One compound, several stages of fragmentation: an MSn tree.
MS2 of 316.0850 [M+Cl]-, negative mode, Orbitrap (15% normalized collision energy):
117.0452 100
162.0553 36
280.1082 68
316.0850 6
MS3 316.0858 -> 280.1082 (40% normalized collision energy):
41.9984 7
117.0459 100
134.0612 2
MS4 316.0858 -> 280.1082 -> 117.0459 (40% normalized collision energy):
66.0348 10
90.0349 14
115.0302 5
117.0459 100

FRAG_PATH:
C16H15ClN3O2- -(ClH)-> C16H14N3O2- -(C9H9NO2)-> C7H5N2-
Question: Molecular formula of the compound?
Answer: C16H15N3O2
Question: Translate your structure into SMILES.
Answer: N#Cc1ccc(NC(=O)NCC(O)c2ccccc2)cc1
